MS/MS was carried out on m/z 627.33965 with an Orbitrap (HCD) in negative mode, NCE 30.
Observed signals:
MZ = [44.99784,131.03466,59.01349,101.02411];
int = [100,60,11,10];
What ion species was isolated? [M+HCOO]-. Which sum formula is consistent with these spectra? C31H50O10. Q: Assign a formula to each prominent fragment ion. 131.03466 C5H7O4-, 101.02411 C4H5O3-, 59.01349 C2H3O2-, 44.99784 CHO2-. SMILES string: C1CC(OC2OC(CO)C(O)C2O)C(C)(C)C2CCC3=CC(C)(C=C)C(OC4OC(C)C(O)C(O)C4O)CC3C12C.
